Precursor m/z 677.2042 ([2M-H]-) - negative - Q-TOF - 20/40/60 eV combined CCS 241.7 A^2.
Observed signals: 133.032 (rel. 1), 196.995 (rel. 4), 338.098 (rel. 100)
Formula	C15H18FN3O3S
Precursor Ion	C30H35F2N6O6S2-
Fragments	338.098 C15H17FN3O3S-
Smiles	NC(=O)CC1CCCN(S(=O)(=O)c2c[nH]c3cccc(F)c23)C1
